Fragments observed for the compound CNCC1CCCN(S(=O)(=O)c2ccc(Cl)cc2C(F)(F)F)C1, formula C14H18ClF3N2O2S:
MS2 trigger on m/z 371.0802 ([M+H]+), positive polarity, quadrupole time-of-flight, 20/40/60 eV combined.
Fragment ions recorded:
- +++ 30-100%: 371.0816
- ++ 5-30%: 82.0651 / 96.0813 / 97.0887 / 175.9839 / 178.9873 / 242.9491 / 285.9920 / 340.0383
- + 0-5%: 68.0495 / 84.0809
CCS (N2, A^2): 173.8
